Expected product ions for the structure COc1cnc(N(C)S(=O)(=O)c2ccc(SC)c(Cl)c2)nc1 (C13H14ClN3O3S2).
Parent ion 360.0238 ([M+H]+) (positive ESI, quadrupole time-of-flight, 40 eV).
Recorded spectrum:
69.045 33 C3H5N2+
96.056 236 C4H6N3+
109.040 30 C5H5N2O+
110.047 178
111.056 999 C5H7N2O+
121.011 48 C7H5S+
122.018 43 C7H6S+
123.043 70
124.051 480 C5H6N3O+
138.066 542 C6H8N3O+
139.074 654
156.987 91 C7H6ClS+
157.995 50
172.983 91
